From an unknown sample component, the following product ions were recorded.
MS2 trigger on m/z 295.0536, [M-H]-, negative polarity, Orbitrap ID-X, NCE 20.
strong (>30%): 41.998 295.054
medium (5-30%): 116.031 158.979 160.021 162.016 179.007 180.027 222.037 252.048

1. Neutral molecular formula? C10H11F3N2O5
2. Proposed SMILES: FC(F)(F)c1cn(C2CC(O)C(CO)O2)c(=O)[nH]c1=O
3. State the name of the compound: Trifluridine
